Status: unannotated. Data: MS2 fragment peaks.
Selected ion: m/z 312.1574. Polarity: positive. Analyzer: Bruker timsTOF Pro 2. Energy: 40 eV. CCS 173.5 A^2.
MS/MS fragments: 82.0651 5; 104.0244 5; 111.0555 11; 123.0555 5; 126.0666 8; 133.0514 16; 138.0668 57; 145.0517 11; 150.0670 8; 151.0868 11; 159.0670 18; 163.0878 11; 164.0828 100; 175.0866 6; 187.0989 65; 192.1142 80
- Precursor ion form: [M+H]+
- Molecular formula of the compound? C15H17N7O
- Candidate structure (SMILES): Cn1ccnc(N2CCCC(Nc3cnc(C#N)cn3)C2)c1=O
- Name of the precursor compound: 5-{[1-(4-methyl-3-oxo-3,4-dihydropyrazin-2-yl)piperidin-3-yl]amino}pyrazine-2-carbonitrile
